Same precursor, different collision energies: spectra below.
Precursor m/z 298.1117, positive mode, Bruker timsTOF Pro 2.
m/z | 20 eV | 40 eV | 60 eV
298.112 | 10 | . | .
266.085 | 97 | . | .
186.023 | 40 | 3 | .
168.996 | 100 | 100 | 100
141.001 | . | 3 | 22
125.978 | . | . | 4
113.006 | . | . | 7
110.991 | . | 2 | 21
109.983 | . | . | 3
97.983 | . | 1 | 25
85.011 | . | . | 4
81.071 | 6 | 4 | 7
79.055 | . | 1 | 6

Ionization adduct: [M+H]+. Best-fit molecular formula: C14H19NO4S. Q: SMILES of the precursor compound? C1CCCC(NC(=O)c2ccc(C(=O)OC)s2)C1OC. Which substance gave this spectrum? methyl 5-{[(1R,2R)-2-methoxycyclohexyl]carbamoyl}thiophene-2-carboxylate.
